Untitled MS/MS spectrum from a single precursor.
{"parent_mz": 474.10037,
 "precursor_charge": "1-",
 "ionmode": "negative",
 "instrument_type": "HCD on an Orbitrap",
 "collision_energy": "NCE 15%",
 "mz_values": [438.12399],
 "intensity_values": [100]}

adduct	[M+Cl]-
neutral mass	439.1314
fragments	438.12399 C21H20N5O4S-
formula	C21H21N5O4S
groups	amide, methoxy, benzene ring
smiles	CCc1nnc2sc(-c3ccc(NC(=O)c4cc(OC)c(OC)c(OC)c4)cc3)nn12
